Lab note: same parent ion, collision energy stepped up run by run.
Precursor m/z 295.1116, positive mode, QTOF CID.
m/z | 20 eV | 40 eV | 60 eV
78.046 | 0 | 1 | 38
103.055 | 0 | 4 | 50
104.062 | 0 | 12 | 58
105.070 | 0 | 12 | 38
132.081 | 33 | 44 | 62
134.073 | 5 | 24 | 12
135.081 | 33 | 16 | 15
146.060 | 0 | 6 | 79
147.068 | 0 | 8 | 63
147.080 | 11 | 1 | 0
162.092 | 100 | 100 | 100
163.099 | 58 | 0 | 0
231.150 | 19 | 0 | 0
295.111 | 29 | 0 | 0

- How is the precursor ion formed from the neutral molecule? [M+H]+
- Formula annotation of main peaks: 163.099 C10H13NO+, 162.092 C10H12NO+, 147.080 C10H11O+, 147.068 C9H9NO+, 146.060 C9H8NO+, 135.081 C9H11O+, 134.073 C9H10O+, 132.081 C9H10N+
- Elemental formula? C14H18N2O3S
- Give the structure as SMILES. COc1cccc2c1CCN(S(=O)(=O)CCCC#N)C2
